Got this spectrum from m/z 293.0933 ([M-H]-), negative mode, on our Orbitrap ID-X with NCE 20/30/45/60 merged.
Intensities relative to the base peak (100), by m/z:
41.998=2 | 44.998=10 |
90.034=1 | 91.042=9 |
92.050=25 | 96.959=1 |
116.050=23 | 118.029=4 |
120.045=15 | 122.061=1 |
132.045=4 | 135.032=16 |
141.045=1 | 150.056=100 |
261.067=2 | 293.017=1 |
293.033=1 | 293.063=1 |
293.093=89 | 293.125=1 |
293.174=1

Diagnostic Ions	41.998 = cyanate
Formula	C17H14N2O3
Rdbe	12
Class	Benzene and substituted derivatives
Smiles	c1[nH]c2ccccc2c1C(=O)Nc1ccccc1C(=O)OC
Name	Cephalandole B
